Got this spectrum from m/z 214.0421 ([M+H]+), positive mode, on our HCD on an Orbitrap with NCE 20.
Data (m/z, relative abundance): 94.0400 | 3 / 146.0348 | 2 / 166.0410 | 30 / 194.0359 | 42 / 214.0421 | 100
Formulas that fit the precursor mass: C8H5F2N3O2 (-0.7 ppm), C13H8ClN (+1.4 ppm), C9H9FNO2P (-3.1 ppm), C5H12ClN3O2S (+4.5 ppm), C11H4FN3O (+4.6 ppm); 6 CHNOPSFCl formulas within 5 ppm. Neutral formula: C8H5F2N3O2. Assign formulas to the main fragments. 194.0359 C8H5FN3O2+, 166.0410 C7H5FN3O+. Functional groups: carboxylic acid, pyrazole, pyrimidine. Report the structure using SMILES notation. O=C(O)c1cnc2ccnn2c1C(F)F.
